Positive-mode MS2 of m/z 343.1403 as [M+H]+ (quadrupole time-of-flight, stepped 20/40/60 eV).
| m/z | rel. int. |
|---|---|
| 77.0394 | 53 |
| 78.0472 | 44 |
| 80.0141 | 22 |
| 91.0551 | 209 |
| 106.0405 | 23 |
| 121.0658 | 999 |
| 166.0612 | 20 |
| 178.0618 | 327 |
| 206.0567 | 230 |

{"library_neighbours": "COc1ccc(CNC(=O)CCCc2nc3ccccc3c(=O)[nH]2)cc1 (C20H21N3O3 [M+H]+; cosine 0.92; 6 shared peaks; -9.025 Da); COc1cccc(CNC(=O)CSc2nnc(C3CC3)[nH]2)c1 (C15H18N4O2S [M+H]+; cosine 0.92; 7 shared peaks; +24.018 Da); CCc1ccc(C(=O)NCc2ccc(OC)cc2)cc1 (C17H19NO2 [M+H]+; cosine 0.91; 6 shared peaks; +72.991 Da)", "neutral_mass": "342.1328", "formula": "C17H18N4O4", "smiles": "COc1cccc(CNC(=O)Cn2c(=O)c(C#N)c(C)n(C)c2=O)c1", "name": "2-(5-cyano-3,4-dimethyl-2,6-dioxo-1,2,3,6-tetrahydropyrimidin-1-yl)-N-[(3-methoxyphenyl)methyl]acetamide"}
